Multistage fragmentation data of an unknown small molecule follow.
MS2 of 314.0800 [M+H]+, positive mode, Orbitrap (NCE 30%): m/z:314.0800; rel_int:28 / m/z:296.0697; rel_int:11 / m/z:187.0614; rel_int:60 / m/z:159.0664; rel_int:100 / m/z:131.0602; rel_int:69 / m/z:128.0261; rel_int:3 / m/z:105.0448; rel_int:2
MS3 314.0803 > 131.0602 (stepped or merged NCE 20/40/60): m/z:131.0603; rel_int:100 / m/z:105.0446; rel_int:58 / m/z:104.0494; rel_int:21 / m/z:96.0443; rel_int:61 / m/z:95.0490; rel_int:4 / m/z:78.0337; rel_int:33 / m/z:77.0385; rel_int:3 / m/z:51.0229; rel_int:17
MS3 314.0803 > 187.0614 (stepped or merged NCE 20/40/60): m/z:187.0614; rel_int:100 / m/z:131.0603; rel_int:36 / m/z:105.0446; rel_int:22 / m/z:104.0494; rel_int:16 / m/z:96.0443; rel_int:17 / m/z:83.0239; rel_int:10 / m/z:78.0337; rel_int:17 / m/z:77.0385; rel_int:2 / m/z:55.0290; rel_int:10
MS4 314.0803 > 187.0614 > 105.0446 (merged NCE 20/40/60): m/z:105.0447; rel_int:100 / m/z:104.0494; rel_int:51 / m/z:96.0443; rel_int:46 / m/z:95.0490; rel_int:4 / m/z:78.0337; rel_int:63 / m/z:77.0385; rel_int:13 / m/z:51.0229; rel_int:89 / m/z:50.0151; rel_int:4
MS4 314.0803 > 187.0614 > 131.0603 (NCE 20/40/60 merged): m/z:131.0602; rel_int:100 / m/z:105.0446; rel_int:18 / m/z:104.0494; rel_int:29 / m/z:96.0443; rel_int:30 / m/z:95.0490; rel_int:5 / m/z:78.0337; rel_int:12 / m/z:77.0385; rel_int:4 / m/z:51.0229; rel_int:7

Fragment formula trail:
C15H13ClN5O+ -(C6H6ClN)-> C9H7N4O+ -(CN2O)-> C8H7N2+
Formula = C15H12ClN5O
Smiles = C(C(=O)Nc1ccc(Cl)cc1)c1nc(-c2ccccn2)n[nH]1
